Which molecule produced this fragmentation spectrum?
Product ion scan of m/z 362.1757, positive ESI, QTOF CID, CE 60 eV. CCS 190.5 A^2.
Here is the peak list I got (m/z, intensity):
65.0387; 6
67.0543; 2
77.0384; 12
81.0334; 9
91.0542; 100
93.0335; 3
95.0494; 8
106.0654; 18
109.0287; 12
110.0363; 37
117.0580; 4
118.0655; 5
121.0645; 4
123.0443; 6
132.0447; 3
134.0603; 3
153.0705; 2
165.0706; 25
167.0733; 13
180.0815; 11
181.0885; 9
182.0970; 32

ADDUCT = [M+H]+
FORMULA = C23H23NO3
SMILES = CCOc1ccc(OCC(=O)Nc2ccccc2Cc2ccccc2)cc1
